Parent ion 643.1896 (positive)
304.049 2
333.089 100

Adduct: [2M+Na]+
Neutral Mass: 310.0987
Formula: C14H18N2O4S
Instrument: Bruker timsTOF Pro 2
Collision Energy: 20/40/60 eV combined
Ccs: 244.0
